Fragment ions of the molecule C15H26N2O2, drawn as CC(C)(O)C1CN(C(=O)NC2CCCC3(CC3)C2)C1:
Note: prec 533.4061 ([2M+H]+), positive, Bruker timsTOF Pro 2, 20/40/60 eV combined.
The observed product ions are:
67.054=2 "C5H7+"
73.040=13 "C2H5N2O+"
98.097=2 "C6H12N+"
109.101=14 "C8H13+"
116.107=2 "C6H14NO+"
141.103=6 "C7H13N2O+"
159.113=24 "C7H15N2O2+"
267.207=100 "C15H27N2O2+"
Collision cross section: 246.4
